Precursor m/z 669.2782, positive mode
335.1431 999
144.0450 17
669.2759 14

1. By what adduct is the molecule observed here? [2M+H]+
2. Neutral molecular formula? C17H22N2O3S
3. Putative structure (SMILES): O=S(C)(=O)C1CCCCC1N(C)C(=O)c1cccc2cc[nH]c12
4. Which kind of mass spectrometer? Bruker timsTOF Pro 2
5. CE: 20 eV
6. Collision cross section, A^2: 236.9
